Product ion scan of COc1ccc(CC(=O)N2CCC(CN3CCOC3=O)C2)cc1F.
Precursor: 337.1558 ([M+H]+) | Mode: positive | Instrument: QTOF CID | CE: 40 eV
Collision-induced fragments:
- Major, > 30 %: 139.056 [C8H8FO+]; 171.114 [C8H15N2O2+]
- Moderate, 5–30 %: 142.087 [C7H12NO2+]; 100.040 [C4H6NO2+]; 84.082 [C5H10N+]; 154.087
- Minor, ≤ 5 %: 82.066 [C5H8N+]; 98.098 [C6H12N+]; 135.045
